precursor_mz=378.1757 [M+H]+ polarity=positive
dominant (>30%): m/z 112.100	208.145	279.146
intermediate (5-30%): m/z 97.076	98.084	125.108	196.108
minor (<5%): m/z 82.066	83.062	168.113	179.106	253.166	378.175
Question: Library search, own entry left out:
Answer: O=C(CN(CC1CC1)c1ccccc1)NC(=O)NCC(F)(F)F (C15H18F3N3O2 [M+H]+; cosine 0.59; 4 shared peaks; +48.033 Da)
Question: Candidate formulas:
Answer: C12H23F4N5O4 (-0.5 ppm), C14H27ClF3N3O3 (-2.3 ppm), C15H22F3N5O3 (+2.5 ppm); 74 CHNOPSFCl formulas within 10 ppm
Question: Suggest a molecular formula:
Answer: C15H22F3N5O3
Question: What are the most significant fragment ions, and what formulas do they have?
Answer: 279.146 C13H19N4O3+, 125.108 C7H13N2+, 112.100 C6H12N2+, 98.084 C5H10N2+, 97.076 C5H9N2+
Question: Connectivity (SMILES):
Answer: Cc1cc(CN2CCN(C(C)C(=O)NC(=O)NCC(F)(F)F)CC2)no1
Question: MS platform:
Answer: Bruker timsTOF Pro 2
Question: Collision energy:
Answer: stepped 20/40/60 eV
Question: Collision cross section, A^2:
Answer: 188.9
